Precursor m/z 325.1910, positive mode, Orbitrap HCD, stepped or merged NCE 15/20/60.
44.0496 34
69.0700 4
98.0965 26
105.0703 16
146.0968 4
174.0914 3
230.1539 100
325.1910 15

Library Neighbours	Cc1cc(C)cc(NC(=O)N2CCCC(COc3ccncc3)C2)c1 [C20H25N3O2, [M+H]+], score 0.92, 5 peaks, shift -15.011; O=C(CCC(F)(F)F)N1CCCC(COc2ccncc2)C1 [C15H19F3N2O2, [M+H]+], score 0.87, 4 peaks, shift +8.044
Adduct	[M+H]+
Neutral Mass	324.1838
Formula	C20H24N2O2
Groups	amide, benzene ring, pyridine, piperidine
Smiles	Cc1cccc(CC(=O)N2CCCC(COc3ccncc3)C2)c1
